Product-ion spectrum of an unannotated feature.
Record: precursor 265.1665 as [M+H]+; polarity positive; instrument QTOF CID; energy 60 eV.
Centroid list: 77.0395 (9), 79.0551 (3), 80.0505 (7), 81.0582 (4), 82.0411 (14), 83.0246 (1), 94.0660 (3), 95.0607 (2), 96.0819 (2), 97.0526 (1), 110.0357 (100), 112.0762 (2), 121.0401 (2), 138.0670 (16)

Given [M+H]+, one obtains M = 265.1665 - 1.0073 = 264.1592 Da.
Formula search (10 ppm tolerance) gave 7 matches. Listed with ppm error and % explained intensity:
C10H21FN4O3 -2.1 ppm, 98%
C13H20N4O2 +2.3 ppm, 100%
C11H25N2O3P -4.0 ppm, 84%
Top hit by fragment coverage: C13H20N4O2 [+2.3 ppm, RDBE 6]
Explained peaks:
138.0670 C6H8N3O+, loss of C7H13NO
110.0357 C4H4N3O+, loss of C9H17NO
82.0411 C3H4N3+, loss of C10H17NO2
81.0582 C5H7N+, loss of C8H14N3O2
80.0505 C5H6N+, loss of C8H15N3O2
79.0551 C6H7+, loss of C7H14N4O2
77.0395 C6H5+, loss of C7H16N4O2
Likely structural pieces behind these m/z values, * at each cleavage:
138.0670 *C(=O)Nc1cnn(CC)c1
110.0357 *C(=O)Nc1cnn(*)c1
82.0411 *Nc1cnn(*)c1
81.0582 *C1=CCN(*)CC1
Output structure CCn1cc(NC(=O)N2CC=C(COC)CC2)cn1, formula C13H20N4O2.
